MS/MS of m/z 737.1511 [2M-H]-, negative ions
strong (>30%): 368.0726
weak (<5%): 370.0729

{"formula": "C15H16FN3O5S", "precursor_ion": "C30H31F2N6O10S2-", "instrument": "Bruker timsTOF Pro 2", "collision_energy": "20 eV", "ccs": "248.1"}
